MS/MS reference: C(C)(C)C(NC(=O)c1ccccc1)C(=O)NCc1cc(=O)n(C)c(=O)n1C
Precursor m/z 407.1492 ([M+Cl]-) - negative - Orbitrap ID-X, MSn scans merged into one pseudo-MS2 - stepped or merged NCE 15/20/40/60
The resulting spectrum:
**TALL (>30%)** 371.173; 139.051
**MEDIUM (5-30%)** 407.150; 202.087; 168.078; 160.040; 141.067; 111.056; 82.030; 41.998
**SHORT (<5%)** 231.114; 153.067; 120.045; 116.050
